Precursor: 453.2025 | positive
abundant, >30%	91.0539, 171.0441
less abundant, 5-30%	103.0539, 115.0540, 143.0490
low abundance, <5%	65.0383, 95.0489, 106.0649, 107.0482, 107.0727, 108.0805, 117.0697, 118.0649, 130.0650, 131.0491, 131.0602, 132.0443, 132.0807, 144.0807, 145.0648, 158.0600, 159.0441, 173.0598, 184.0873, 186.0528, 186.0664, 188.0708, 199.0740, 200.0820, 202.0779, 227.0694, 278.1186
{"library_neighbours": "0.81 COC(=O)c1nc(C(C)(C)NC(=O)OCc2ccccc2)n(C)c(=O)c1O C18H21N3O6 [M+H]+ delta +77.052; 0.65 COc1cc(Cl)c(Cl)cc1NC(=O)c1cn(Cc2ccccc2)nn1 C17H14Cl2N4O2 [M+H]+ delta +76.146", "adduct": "[M+H]+", "candidate_formulas": "C26H24N6O2 (-1.9 ppm), C24H33ClO6 (-3.0 ppm), C17H33Cl2F3N4O2 (+4.3 ppm), C31H29FS (-4.8 ppm); 108 CHNOPSFCl formulas within 5 ppm", "formula": "C26H24N6O2", "fragments": "143.0490 C10H7O+; 132.0807 C9H10N+; 103.0539 C8H7+; 91.0539 C7H7+; 65.0383 C5H5+", "smiles": "CC1=C(C(=O)Nc2ccccc2C)C(c2ccccc2OCc2ccccc2)n2nnnc2N1", "instrument": "Orbitrap ID-X", "collision_energy": "NCE 60%"}
